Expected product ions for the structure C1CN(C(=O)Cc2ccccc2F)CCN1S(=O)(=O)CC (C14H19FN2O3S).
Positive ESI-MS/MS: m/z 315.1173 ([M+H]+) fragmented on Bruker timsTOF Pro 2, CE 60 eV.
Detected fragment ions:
109.0454 999 / 85.0764 219 / 83.0296 172
CCS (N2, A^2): 164.8
